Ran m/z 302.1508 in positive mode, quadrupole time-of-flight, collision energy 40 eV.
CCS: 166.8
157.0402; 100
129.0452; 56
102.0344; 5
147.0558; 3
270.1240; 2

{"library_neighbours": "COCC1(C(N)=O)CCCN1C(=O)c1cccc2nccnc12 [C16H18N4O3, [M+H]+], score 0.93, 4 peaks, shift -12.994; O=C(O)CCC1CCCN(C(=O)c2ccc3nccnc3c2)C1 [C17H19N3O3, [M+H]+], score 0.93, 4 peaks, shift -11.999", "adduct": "[M+H]+", "formula": "C16H19N3O3", "rdbe": "9", "groups": "amide; methoxy; benzene ring; pyrrolidine", "smiles": "COCC1CC(OC)CN1C(=O)c1cccc2nccnc12"}
